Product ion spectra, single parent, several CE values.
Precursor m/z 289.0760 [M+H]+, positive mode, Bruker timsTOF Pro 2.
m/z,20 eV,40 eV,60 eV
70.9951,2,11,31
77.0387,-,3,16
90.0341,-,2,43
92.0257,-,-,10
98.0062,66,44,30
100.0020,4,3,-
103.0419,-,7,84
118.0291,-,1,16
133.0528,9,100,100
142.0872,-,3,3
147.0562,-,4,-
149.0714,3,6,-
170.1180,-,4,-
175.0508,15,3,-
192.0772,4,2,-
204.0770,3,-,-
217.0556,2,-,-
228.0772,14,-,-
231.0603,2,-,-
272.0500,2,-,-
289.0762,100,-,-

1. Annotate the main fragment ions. 175.0508 C9H7N2O2+; 98.0062 C4H4NS+; 77.0387 C6H5+
2. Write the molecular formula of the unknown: C13H12N4O2S
3. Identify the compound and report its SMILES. COc1ccc(-c2nnc(NCc3cscn3)o2)cc1
